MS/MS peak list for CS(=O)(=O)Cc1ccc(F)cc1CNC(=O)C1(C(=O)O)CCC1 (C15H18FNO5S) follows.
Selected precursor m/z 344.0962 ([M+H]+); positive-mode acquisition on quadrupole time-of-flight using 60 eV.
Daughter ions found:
109.046 100
137.040 79
136.056 24
164.051 20
122.053 18
111.061 16
135.048 11
123.061 9
138.072 9
83.030 7
162.072 6
190.068 6
121.045 5
83.049 5
Ion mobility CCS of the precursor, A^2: 173.1
